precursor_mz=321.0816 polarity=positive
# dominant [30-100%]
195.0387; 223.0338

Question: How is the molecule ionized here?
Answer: [M+H]+
Question: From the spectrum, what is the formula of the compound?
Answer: C14H13FN4O2S
Question: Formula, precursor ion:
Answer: C14H14FN4O2S+
Question: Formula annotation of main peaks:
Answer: 223.0338 C10H8FN2OS+, 195.0387 C9H8FN2S+
Question: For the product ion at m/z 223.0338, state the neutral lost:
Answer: C4H6N2O
Question: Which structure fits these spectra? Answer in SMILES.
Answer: c1c(NC(=O)CN(C)c2nc3c(F)cccc3s2)noc1C
Question: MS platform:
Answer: Orbitrap ID-X
Question: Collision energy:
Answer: NCE 30%
